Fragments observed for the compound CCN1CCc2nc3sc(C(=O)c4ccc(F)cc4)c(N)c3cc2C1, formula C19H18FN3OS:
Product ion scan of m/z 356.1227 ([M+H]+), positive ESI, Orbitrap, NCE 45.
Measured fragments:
58.065(0.28) = C3H8N+
123.024(0.07) = C7H4FO+
203.027(0.02) = C10H7N2OS+
299.065(1.00) = C16H12FN2OS+
301.080(0.14) = C16H14FN2OS+
313.080(0.31) = C17H14FN2OS+
356.122(0.05) = C19H19FN3OS+
